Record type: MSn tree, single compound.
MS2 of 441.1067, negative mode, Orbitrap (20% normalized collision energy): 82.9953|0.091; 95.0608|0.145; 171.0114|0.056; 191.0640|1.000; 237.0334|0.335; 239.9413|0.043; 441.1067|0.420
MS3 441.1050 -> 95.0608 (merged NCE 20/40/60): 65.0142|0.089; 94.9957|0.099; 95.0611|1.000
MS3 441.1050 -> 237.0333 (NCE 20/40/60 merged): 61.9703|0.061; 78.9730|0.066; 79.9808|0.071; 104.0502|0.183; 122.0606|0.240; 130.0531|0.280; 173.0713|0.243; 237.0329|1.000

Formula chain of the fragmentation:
C21H21N4O3S2- -(C16H14N2O3S2)-> C5H7N2-
C21H21N4O3S2- -(C11H12N2S)-> C10H9N2O3S-
Precursor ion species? [M-H]-. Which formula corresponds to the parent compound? C21H22N4O3S2. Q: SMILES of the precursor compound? Cc1cc(C)n(C(CNS(=O)(=O)c2ccc(-c3coc(C)n3)cc2)c2cccs2)n1.
